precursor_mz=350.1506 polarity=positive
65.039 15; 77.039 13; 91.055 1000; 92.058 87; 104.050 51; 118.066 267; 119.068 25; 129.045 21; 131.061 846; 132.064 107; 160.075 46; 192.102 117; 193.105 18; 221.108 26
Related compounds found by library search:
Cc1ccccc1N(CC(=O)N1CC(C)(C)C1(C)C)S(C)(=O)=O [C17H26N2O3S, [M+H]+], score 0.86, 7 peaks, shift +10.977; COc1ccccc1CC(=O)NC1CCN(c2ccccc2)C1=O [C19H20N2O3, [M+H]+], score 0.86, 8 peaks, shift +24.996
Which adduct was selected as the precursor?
[M+H]+
Proposed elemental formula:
C20H19N3O3
Diagnostic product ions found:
91.055 = benzyl/tropylium
Inferred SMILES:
COC(=O)CCN(Cc1ccccc1)C(=O)c1cnc2ccccc2n1
Instrument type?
Bruker timsTOF Pro 2
Energy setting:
40 eV
Collision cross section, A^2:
186.1
